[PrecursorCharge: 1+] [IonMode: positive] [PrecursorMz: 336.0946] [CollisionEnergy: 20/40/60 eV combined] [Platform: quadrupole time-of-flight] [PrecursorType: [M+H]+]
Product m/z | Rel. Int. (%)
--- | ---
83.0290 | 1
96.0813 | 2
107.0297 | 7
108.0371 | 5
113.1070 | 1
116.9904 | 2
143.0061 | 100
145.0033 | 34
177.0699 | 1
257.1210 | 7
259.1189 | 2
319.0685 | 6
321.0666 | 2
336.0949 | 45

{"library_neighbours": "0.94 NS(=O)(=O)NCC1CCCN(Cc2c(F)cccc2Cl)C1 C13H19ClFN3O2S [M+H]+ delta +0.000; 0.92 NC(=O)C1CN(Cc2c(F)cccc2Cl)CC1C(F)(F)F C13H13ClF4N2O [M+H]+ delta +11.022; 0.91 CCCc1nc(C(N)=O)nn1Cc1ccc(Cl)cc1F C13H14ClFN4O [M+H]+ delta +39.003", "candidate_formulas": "C14H17N5OS2 (-0.4 ppm), C13H19ClFN3O2S (+0.8 ppm), C15H20Cl2FNO2 (+5.4 ppm), C14H17F3NO3P (-7.4 ppm), C18H19Cl2NO (+8.8 ppm); 79 CHNOPSFCl formulas within 10 ppm", "formula": "C13H19ClFN3O2S", "fragments": "319.0685 C13H17ClFN2O2S+, 257.1210 C13H19ClFN2+, 143.0061 C7H5ClF+, 108.0371 C7H5F+, 107.0297 C7H4F+", "neutral_losses": "H3N (ammonia) to 319.0685", "groups": "tertiary amine, sulfonamide, benzene ring, piperidine, aryl fluoride, aryl chloride", "smiles": "c1cc(CN2CCCC(CNS(N)(=O)=O)C2)c(Cl)cc1F"}
